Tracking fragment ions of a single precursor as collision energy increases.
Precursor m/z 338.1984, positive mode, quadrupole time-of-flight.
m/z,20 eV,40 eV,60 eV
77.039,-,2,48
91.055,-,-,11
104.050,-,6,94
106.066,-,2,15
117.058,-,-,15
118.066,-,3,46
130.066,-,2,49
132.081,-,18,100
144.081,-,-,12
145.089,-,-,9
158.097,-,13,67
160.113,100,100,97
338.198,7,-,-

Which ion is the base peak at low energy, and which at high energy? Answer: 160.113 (C11H14N+) and 132.081 (C9H10N+), respectively.
- Which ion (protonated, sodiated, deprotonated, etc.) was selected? [M+H]+
- Annotated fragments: 160.113 C11H14N+; 158.097 C11H12N+; 144.081 C10H10N+; 132.081 C9H10N+; 130.066 C9H8N+; 118.066 C8H8N+; 117.058 C8H7N+; 106.066 C7H8N+
- Which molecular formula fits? C19H23N5O
- Annotated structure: CN(Cc1cc(=O)n2nccc2[nH]1)C1CCCN(c2ccccc2)C1
- Known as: 5-{[methyl(1-phenylpiperidin-3-yl)amino]methyl}-4H,7H-pyrazolo[1,5-a]pyrimidin-7-one
